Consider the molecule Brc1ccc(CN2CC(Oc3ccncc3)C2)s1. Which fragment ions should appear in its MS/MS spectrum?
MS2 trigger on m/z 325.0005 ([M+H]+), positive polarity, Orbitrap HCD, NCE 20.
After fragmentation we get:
ABUNDANT (above 30% of base peak):
174.9213 [C5H4BrS+]
LESS ABUNDANT (5-30%):
229.9635 [C8H9BrNS+] / 269.9584
